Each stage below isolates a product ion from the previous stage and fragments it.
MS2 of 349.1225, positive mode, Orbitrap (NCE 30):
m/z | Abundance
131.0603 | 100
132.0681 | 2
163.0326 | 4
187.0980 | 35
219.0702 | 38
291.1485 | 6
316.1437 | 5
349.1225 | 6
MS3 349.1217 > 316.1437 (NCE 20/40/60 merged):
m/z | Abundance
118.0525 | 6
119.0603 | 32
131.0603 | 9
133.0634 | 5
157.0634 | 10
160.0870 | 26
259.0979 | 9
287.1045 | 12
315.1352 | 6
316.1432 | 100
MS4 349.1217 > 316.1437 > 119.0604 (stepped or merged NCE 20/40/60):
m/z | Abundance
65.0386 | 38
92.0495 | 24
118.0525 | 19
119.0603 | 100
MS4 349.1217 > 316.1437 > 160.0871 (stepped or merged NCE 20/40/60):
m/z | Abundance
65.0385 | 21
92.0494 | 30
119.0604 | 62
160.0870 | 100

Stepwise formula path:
C18H17N6S+ -(HS)-> C18H16N6+ -(C11H9N4)-> C7H7N2+
Adduct	[M+H]+
Formula	C18H16N6S
Smiles	CCn1c2ccccc2n2c(SCc3nc4ccccc4[nH]3)nnc12
